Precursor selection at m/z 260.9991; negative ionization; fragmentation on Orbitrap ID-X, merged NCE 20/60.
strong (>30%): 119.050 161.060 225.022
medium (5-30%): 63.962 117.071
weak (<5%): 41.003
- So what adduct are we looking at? [M+Cl]-
- Anyone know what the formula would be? C10H10O4S
- Annotate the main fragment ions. 225.022 C10H9O4S-, 161.060 C10H9O2-, 119.050 C8H7O-, 117.071 C9H9-, 63.962 O2S-, 41.003 C2HO-
- Observed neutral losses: ClH (hydrogen chloride) to 225.022
- Anyone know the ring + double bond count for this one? 6
- SMILES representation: O=C(O)CC1CS(=O)(=O)c2ccccc21
